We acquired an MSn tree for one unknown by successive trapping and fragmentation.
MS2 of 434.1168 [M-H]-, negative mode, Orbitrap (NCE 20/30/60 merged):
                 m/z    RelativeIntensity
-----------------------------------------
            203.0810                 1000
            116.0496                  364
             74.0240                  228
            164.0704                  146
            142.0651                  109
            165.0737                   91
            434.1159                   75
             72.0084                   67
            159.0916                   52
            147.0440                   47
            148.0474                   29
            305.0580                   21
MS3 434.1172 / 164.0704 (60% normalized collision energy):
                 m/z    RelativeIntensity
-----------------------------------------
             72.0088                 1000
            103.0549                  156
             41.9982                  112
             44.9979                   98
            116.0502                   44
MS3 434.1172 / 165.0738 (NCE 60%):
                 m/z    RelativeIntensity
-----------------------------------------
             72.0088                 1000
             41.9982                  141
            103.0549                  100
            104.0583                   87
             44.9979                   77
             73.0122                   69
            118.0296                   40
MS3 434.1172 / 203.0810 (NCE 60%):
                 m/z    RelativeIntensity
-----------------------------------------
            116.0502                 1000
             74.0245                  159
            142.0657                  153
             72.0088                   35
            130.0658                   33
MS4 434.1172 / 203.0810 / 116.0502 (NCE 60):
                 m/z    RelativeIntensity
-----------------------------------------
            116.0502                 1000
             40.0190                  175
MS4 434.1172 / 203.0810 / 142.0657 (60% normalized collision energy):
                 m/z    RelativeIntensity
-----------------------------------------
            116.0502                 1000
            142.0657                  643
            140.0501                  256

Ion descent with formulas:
C23H20N3O4S-, minus C12H9NO2S gives C11H11N2O2-, minus C3H5NO2 gives C8H6N-
C23H20N3O4S-, minus C12H9NO2S gives C11H11N2O2-, minus CH3NO2 gives C10H8N-
{"formula": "C23H21N3O4S", "smiles": "[nH]1cc(CC(NC(=O)Cc2csc(-c3ccc(OC)cc3)n2)C(=O)O)c2ccccc12"}
